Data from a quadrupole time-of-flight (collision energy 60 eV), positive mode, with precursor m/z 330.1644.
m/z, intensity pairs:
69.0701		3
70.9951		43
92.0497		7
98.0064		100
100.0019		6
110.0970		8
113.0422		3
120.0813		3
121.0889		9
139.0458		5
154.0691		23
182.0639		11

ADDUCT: [M+H]+
FORMULA: C18H23N3OS
GROUPS: amide, pyridine, thiazole
NAME: 2-tert-butyl-N-cyclopropyl-4-methyl-N-[(pyridin-2-yl)methyl]-1,3-thiazole-5-carboxamide
SMILES: Cc1nc(C(C)(C)C)sc1C(=O)N(Cc1ccccn1)C1CC1
